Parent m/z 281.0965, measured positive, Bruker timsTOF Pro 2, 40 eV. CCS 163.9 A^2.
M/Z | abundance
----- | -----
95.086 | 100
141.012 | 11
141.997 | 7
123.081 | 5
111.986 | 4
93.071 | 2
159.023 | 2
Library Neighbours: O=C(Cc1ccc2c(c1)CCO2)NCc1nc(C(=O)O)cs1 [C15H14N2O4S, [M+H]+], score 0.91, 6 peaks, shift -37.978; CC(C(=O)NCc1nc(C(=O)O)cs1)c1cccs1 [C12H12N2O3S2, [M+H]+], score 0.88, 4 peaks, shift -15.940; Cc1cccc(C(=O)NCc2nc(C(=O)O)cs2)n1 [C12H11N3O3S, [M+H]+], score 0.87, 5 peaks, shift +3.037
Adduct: [M+H]+
Neutral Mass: 280.0882
Candidate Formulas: C10H17FN2O4S (-0.3 ppm), C7H15F3N2O6 (+3.6 ppm), C13H16N2O3S (+3.8 ppm), C7H16ClF3N4O2 (-7.7 ppm); 35 CHNOPSFCl formulas within 10 ppm
Formula: C13H16N2O3S
Precursor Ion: C13H17N2O3S+
Fragments: 141.997 C5H4NO2S+, 141.012 C5H5N2OS+, 123.081 C8H11O+, 111.986 C4H2NOS+, 95.086 C7H11+
Smiles: O=C(O)c1csc(CNC(=O)C2CC3CCC2C3)n1
Name: 2-[({bicyclo[2.2.1]heptan-2-yl}formamido)methyl]-1,3-thiazole-4-carboxylic acid
